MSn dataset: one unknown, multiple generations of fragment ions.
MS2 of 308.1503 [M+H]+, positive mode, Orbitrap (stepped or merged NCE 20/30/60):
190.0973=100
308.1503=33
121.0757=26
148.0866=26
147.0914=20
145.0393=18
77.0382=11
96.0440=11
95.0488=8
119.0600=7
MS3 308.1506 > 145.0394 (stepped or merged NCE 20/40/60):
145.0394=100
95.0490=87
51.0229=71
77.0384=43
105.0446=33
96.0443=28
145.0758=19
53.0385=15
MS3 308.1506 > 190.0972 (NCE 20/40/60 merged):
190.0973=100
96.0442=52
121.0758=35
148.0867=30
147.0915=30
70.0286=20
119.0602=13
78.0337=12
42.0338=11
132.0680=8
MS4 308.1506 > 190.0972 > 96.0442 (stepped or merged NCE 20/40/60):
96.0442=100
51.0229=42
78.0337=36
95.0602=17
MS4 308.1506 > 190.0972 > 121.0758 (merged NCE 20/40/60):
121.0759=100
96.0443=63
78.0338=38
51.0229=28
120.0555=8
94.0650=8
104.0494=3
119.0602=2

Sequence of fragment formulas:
C17H18N5O+ -(C9H13N3)-> C8H5N2O+
C17H18N5O+ -(C7H6N2)-> C10H12N3O+ -(C3H3NO)-> C7H9N2+
Best-fit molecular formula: C17H17N5O. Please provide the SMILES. c1ccc(-c2noc(N3CCN(c4ccccn4)CC3)n2)cc1. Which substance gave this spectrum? 1-(3-PHENYL-1,2,4-OXADIAZOL-5-YL)-4-(PYRIDIN-2-YL)PIPERAZINE.
